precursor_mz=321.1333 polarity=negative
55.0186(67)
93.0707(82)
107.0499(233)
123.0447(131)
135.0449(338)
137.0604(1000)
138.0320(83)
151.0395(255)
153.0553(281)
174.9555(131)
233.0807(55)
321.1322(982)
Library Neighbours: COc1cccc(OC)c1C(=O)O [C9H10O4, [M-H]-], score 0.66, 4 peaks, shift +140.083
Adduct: [M-H]-
Neutral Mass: 322.1416
Candidate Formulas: C12H22F4O5 (+0.7 ppm), C15H24F2O3S (-2.6 ppm), C17H22O6 (-3.3 ppm), C21H22OS (+4.5 ppm), C13H23F5OS (+5.0 ppm); 18 CHNOPSFCl formulas within 5 ppm
Formula: C17H22O6
Name: 4,6-dihydroxy-3-(3-hydroxy-2,5-dimethylphenoxy)-5-methoxy-2,5-dimethylcyclohex-2-en-1-one
Smiles: c1(O)cc(C)cc(OC2=C(C)C(=O)C(O)C(C)(OC)C2O)c1C
Instrument: Orbitrap ID-X
Collision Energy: NCE 20/30/60 merged
